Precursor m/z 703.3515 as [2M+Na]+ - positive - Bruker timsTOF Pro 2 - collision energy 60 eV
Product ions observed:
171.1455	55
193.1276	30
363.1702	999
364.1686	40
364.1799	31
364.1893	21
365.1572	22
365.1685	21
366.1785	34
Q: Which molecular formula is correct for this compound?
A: C17H28N2O3S
Q: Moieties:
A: amide, sulfone, tertiary amine, benzene ring
Q: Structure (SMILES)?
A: Cc1ccc(C)c(S(=O)(=O)CCN(C)CC(=O)NC(C)(C)C)c1
